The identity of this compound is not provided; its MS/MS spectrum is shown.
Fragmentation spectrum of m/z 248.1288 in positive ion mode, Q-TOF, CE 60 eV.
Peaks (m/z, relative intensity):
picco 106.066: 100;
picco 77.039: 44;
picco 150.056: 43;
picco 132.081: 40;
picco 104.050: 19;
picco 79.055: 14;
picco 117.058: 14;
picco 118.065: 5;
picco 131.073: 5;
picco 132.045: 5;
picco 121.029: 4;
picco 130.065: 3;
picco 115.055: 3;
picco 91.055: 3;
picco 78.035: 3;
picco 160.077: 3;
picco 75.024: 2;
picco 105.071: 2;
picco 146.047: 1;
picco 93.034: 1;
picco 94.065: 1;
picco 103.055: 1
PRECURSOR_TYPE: [M+H]+
Theoretical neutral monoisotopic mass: 247.1208
Fragmentation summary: 150.056 C8H8NO2+, 132.081 C9H10N+, 106.066 C7H8N+, 104.050 C7H6N+, 77.039 C6H5+
Ion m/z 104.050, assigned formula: C7H6N+
Which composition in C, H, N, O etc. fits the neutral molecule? C14H17NO3
Ring/double-bond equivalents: 7
Which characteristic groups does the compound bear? carboxylic acid, amide, benzene ring
Assigned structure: CC(C)C(=O)N1CCCc2c(C(=O)O)cccc21
